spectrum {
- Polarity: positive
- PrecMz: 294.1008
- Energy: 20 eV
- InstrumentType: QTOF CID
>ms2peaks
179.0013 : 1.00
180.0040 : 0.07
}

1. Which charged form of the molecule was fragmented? [M+H]+
2. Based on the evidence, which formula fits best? C14H16ClN3O2
3. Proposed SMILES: CCOC1CC(NC(=O)c2cnn3cccc(Cl)c23)C1
